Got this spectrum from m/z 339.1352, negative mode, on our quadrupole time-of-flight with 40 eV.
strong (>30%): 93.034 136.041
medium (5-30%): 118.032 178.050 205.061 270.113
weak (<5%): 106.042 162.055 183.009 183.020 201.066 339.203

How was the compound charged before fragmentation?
[M-H]-
Neutral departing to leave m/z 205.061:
C9H10O
What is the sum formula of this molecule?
C19H20N2O4
What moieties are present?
amide, lactam, alcohol, benzene ring
Which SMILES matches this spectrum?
c1cc(C(=O)NC(CO)Cc2ccccc2)cc2c1OCCNC2=O
